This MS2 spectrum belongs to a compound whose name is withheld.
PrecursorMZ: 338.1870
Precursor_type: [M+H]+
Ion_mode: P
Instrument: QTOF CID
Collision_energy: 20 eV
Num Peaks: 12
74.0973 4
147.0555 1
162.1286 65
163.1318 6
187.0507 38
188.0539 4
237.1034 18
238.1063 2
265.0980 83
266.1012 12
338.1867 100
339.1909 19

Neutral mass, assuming [M+H]+: 338.1870 - 1.0073 = 337.1797 Da.
At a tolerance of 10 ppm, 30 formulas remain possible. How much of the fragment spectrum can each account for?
C20H23N3O2 +2.1 ppm, 85%
C10H21F2N9O2 +3.3 ppm, 87%
C13H20FN9O +6.6 ppm, 85%
Candidates C20H23N3O2 and C10H21F2N9O2 share identical fragment coverage; final call C20H23N3O2 (+2.1 ppm, RDBE 11).
Annotated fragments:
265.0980 C16H13N2O2+, loss of diethylamine (C4H11N)
237.1034 C15H13N2O+, loss of C5H11NO
187.0507 C10H7N2O2+, loss of C10H17N
162.1286 C11H16N+, loss of C9H8N2O2
74.0973 C4H12N+, loss of C16H12N2O2
These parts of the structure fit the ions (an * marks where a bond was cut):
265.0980 *C(C(=O)Nc1ccc2c(c1)CC(=O)N2)c1ccccc1
187.0507 *C(*)C(=O)Nc1ccc2c(c1)CC(=O)N2
162.1286 *C(c1ccccc1)N(CC)CC
74.0973 *N(CC)CC
The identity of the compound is CCN(CC)C(C(=O)Nc1ccc2c(c1)CC(=O)N2)c1ccccc1, formula C20H23N3O2.
